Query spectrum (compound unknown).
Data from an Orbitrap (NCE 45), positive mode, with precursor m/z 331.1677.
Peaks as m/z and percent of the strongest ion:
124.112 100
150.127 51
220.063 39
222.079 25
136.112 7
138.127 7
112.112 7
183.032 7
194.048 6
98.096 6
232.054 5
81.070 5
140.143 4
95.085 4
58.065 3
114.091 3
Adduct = [M+H]+
Neutral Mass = 330.1611
Precursor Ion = C18H24ClN4+
Formula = C18H23ClN4
Smiles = Cc1nc(N2CC(N3CC4CCCC4C3)C2)c(C#N)c(C)c1Cl
Name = 5-chloro-4,6-dimethyl-2-(3-{octahydrocyclopenta[c]pyrrol-2-yl}azetidin-1-yl)pyridine-3-carbonitrile
